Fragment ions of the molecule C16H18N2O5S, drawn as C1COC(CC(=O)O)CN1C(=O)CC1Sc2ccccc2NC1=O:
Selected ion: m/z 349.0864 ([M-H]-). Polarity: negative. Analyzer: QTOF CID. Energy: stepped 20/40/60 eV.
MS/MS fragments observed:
123.0142:4 124.0222:64[C6H6NS-] 134.0066:43[C7H4NS-] 144.0665:10[C6H10NO3-] 148.0224:6[C8H6NS-] 150.0014:6[C7H4NOS-] 160.0226:21[C9H6NS-] 204.0125:18[C10H6NO2S-] 305.0962:33[C15H17N2O3S-] 331.0754:3[C16H15N2O4S-] 349.0862:100[C16H17N2O5S-]
